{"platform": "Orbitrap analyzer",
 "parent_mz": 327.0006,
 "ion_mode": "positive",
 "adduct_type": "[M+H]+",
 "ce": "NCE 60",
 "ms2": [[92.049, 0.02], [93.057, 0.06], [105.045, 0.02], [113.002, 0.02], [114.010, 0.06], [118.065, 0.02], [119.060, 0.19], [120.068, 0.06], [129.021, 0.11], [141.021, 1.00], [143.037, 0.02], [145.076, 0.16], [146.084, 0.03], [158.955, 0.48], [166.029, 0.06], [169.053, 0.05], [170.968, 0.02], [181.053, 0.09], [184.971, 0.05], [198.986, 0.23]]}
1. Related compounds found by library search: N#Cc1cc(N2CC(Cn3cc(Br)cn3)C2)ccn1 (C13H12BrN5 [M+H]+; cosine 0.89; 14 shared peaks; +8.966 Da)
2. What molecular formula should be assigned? C12H12BrClN4
3. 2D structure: Clc1cnccc1N1CC(Cn2cc(Br)cn2)C1
